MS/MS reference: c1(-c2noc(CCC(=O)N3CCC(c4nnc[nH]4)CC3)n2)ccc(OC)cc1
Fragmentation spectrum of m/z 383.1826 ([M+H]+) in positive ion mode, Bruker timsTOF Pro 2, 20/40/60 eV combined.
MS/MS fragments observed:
Peak MZ intensity
1 383.184 5
2 235.120 100
3 207.125 18
4 189.115 2
5 179.093 4
6 153.114 16
7 151.099 6
8 136.088 18
9 108.056 2
Ion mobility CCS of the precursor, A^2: 197.4
